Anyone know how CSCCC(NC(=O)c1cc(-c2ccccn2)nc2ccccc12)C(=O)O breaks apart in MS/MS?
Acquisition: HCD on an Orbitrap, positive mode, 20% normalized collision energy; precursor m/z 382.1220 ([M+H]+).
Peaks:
- major [>30%]: 382.1217 [C20H20N3O3S+]
- moderate [5-30%]: 233.0709 [C15H9N2O+]
- minor [<5%]: 251.0813
